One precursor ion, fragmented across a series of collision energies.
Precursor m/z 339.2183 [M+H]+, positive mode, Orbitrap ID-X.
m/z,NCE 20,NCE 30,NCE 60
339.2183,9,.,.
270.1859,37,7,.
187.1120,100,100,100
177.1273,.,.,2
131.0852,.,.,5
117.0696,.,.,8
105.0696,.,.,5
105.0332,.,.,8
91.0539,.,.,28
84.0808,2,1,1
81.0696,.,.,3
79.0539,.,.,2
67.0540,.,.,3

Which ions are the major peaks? 270.1859 C18H24NO+; 187.1120 C13H15O+; 91.0539 C7H7+
Top-ranked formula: C20H26N4O
Enter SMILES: N1(C(=O)c2ccc(C3CCCCC3)cc2)CCCC(n2ccnn2)C1
